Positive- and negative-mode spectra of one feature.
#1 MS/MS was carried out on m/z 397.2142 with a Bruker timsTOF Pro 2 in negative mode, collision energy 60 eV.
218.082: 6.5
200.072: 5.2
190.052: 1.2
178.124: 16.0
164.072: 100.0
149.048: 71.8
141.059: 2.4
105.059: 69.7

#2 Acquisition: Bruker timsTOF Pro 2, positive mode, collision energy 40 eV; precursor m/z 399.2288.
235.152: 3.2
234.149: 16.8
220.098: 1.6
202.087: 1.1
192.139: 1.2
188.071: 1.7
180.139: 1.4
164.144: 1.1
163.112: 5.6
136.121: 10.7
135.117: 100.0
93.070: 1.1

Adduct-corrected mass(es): 398.2215 from 397.2142 as [M-H]-; 398.2215 from 399.2288 as [M+H]+.
Q: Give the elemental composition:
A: C23H30N2O4
Q: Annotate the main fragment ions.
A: from the [M-H]- precursor, 218.082 C12H12NO3-, 178.124 C11H16NO-, 164.072 C9H10NO2-, 149.048 C8H7NO2-, 105.059 C7H7N-
Q: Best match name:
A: methyl 3-{3-[(adamantan-1-yl)formamido]propanamido}-4-methylbenzoate
Q: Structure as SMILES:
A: COC(=O)c1ccc(C)c(NC(=O)CCNC(=O)C23CC4CC(CC(C4)C2)C3)c1
